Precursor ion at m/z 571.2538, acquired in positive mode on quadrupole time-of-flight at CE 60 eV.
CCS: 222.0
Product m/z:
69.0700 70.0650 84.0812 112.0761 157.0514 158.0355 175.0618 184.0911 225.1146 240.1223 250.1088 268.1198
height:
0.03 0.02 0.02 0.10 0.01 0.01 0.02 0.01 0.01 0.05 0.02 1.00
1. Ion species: [2M+H]+
2. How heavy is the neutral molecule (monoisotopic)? 285.1226
3. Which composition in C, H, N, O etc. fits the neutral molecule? C14H15N5O2
4. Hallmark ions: 84.0812 = tetrahydropyridinium (piperidine type)
5. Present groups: amide, lactam, benzene ring
6. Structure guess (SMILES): O=C1CCCC(CNC(=O)c2nnc3ccccc3n2)N1
